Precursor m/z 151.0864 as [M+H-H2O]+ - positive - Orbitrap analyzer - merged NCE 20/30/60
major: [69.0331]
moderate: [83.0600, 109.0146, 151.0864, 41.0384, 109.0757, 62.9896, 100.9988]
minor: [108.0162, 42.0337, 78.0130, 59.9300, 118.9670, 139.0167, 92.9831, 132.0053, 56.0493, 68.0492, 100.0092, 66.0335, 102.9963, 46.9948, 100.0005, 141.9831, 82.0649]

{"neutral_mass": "168.0899", "precursor_ion": "C8H11N2O+", "fragments": "109.0757 C6H9N2+; 83.0600 C4H7N2+; 69.0331 C4H5O+; 41.0384 C3H5+", "formula": "C8H12N2O2", "rdbe": "4", "groups": "carboxylic acid, pyrazole", "smiles": "Cc1ccn(C(C)CC(=O)O)n1"}
